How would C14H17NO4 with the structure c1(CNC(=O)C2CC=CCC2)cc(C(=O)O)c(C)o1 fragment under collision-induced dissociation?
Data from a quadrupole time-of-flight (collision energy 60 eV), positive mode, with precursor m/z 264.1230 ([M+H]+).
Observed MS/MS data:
65.040	3
79.019	26
81.071	6
93.035	27
121.029	100
139.039	12
CCS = 165.9
